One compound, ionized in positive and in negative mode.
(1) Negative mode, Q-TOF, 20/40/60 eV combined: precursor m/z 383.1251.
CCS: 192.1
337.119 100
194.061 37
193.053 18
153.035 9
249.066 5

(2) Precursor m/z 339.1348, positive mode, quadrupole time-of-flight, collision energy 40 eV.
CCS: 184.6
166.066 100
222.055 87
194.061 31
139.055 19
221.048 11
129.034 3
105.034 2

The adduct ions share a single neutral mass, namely 338.1269 from 383.1251 as [M+HCOO]-, 338.1275 from 339.1348 as [M+H]+.
{"formula": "C19H18N2O4", "fragments": "from the [M+H]+ precursor, 222.055 C14H8NO2+; 221.048 C14H7NO2+; 194.061 C13H8NO+; 166.066 C12H8N+", "smiles": "O=C(NCC1COCCO1)c1ccc2noc(-c3ccccc3)c2c1", "name": "N-[(1,4-dioxan-2-yl)methyl]-3-phenyl-2,1-benzoxazole-5-carboxamide"}
